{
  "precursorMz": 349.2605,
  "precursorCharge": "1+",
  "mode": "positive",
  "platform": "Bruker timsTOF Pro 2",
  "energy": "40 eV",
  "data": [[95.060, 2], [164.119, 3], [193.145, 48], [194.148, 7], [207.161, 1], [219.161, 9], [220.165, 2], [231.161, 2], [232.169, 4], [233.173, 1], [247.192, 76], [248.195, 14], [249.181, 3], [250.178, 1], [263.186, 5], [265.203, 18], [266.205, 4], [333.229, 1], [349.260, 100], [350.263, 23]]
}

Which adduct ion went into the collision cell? [M+H]+
Which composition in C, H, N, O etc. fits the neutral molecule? C19H32N4O2
Resolved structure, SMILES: c1(N2CCC(OC3CCOCC3)CC2)cc(C(C)C)nc(N(C)C)n1
